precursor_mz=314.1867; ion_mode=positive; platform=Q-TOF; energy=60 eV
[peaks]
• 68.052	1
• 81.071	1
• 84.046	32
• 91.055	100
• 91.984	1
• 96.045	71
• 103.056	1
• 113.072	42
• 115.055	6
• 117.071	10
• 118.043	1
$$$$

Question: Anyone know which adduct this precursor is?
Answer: [M+H]+
Question: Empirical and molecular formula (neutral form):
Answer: C18H23N3O2
Question: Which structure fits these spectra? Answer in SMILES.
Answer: Cc1cc(CNC(=O)NCC2(Cc3ccccc3)CCC2)no1
